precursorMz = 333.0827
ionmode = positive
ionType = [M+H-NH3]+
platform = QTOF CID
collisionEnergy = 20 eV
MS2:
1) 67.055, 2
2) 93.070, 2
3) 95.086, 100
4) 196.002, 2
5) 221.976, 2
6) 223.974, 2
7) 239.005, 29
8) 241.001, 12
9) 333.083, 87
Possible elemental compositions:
C17H20ClN3OS (+1.2 ppm), C9H15F4N5O5 (+3.0 ppm), C17H14F3N3O2 (-5.3 ppm), C11H25Cl2N3O3S (+7.5 ppm), C12H12FN9O3 (-7.9 ppm); 84 CHNOPSFCl formulas within 10 ppm
Identify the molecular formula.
C17H20ClN3OS
Proposed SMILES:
CC1(N)CCC(NC(=O)c2cc(-c3ccc(Cl)cc3)ns2)CC1
